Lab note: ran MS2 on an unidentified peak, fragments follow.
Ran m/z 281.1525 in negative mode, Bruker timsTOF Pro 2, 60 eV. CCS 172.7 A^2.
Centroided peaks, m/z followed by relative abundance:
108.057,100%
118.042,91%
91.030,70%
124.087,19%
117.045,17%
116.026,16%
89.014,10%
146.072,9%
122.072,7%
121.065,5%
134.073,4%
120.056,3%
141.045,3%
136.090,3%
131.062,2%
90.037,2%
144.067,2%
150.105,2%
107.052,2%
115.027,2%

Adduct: [M-H]-
Precursor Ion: C15H17N6-
Formula: C15H18N6
Groups: nitrile; pyridine
Smiles: CC(C)c1nnc2n1CC(Nc1ccc(C#N)cn1)CC2
